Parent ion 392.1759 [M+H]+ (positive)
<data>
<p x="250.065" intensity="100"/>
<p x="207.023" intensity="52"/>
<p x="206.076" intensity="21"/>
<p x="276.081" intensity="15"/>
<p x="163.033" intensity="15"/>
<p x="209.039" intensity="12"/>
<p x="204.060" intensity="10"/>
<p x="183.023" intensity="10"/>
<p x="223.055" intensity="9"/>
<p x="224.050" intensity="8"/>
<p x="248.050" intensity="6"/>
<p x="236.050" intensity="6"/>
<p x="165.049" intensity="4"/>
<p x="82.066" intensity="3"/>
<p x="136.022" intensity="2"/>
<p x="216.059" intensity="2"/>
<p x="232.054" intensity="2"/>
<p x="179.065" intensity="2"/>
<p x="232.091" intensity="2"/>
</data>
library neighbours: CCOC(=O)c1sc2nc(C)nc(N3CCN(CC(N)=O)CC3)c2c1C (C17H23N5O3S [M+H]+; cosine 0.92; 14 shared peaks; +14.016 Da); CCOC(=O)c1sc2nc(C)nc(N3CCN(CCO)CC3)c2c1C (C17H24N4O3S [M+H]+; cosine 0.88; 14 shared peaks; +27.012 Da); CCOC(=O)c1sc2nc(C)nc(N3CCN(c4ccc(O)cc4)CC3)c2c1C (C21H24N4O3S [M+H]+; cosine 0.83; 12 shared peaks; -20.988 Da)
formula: C18H25N5O3S
fragments: 276.081 C13H14N3O2S+; 250.065 C11H12N3O2S+; 206.076 C10H12N3S+
smiles: CCOC(=O)c1sc2nc(C)nc(N3CCN(CC(=O)NC)CC3)c2c1C
instrument: Bruker timsTOF Pro 2
collision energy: 60 eV
ccs: 196.7
